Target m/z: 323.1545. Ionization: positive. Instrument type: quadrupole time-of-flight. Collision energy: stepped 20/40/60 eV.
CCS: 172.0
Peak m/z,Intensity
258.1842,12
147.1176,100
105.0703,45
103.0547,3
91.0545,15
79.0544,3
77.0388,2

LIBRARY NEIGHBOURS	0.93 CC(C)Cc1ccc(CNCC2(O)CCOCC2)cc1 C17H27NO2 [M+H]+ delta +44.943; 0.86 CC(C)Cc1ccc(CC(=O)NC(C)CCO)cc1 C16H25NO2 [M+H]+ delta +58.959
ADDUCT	[M+H]+
FORMULA	C15H22N4O2S
SMILES	CC(C)Cc1ccc(CS(=O)(=O)C(C)c2nnnn2C)cc1
